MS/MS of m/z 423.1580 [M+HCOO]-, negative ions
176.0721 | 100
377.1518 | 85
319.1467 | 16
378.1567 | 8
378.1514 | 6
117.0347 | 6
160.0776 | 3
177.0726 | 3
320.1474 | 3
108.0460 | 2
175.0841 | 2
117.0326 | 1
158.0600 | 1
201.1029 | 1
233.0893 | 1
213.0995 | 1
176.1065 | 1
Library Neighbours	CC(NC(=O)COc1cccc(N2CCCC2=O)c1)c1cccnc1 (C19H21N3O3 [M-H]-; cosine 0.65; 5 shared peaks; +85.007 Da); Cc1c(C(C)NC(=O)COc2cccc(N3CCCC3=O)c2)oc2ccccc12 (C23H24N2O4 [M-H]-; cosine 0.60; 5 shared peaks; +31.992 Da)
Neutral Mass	378.1580
Formula	C22H22N2O4
Rdbe	13
Name	N-[1-(1-benzofuran-2-yl)ethyl]-2-[3-(2-oxopyrrolidin-1-yl)phenoxy]acetamide
Smiles	CC(NC(=O)COc1cccc(N2CCCC2=O)c1)c1cc2ccccc2o1
Instrument	Bruker timsTOF Pro 2
Collision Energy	stepped 20/40/60 eV
Ccs	199.3
